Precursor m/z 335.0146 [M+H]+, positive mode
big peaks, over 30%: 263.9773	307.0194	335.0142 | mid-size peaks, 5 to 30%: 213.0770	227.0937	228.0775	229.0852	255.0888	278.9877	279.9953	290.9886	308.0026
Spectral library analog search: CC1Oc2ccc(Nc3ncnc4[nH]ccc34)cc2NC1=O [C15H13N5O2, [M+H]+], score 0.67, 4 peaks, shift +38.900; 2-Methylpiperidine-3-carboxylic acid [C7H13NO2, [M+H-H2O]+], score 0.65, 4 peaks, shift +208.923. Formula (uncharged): C13H11BrN4O2. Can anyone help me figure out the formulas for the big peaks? 307.0194 C12H12BrN4O+, 290.9886 C11H8BrN4O+, 278.9877 C10H8BrN4O+, 263.9773 C10H7BrN3O+, 213.0770 C11H9N4O+. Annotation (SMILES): CC1Oc2ccc(Nc3ncncc3Br)cc2NC1=O. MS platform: Bruker timsTOF Pro 2. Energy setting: 40 eV. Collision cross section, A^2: 172.8.
